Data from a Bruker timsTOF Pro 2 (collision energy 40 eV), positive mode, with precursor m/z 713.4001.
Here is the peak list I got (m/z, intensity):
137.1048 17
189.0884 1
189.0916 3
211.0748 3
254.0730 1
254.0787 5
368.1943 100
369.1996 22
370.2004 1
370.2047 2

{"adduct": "[2M+Na]+", "formula": "C19H27N3O3", "rdbe": "8", "smiles": "COc1ccc2oc(C(C)NC(=O)NC3CCN(C)CC3)c(C)c2c1"}
